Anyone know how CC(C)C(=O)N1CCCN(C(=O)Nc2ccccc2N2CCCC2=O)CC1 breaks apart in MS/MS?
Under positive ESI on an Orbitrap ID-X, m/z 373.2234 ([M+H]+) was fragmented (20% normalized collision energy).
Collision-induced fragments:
# big peaks (>30%)
171.149	203.082
# mid-size peaks (5-30%)
159.092
# small peaks (<5%)
101.107	127.086	286.110
